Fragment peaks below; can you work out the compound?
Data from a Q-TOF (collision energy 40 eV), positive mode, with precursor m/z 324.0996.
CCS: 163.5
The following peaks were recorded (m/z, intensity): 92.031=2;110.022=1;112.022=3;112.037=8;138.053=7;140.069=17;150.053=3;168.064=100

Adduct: [M+H]+
Formula: C12H16F3N3O2S
Groups: amide; tertiary amine; morpholine; thiazole; trifluoromethyl
Smiles: CC(NC(=O)C1COCCN1CC(F)(F)F)c1nccs1
Name: N-[1-(1,3-thiazol-2-yl)ethyl]-4-(2,2,2-trifluoroethyl)morpholine-3-carboxamide
